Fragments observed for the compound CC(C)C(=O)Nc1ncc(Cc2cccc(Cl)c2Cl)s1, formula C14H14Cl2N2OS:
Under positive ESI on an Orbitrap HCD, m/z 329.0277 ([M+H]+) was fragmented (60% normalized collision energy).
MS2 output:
strong (>30%): 158.9761 [C7H5Cl2+] 258.9856 [C10H9Cl2N2S+]
medium (5-30%): 41.0386 [C3H5+] 43.0542 [C3H7+]
weak (<5%): 113.0166 [C4H5N2S+]
